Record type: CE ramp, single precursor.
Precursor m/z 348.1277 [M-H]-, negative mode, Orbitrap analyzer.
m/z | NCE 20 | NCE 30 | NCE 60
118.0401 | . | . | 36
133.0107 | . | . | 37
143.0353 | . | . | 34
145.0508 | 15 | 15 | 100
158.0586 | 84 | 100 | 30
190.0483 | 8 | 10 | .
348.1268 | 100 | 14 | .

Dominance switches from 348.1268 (C19H18N5S-) to 145.0508 (C7H5N4-) across the collision energy range.
- For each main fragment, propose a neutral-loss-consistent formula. 158.0586 C8H6N4-, 145.0508 C7H5N4-, 143.0353 C7H3N4-, 133.0107 C8H5S-
- Neutral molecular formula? C19H19N5S
- Tentative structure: n1ccc2c(NCC(c3csc4ccccc34)N(C)C)ncnc2c1
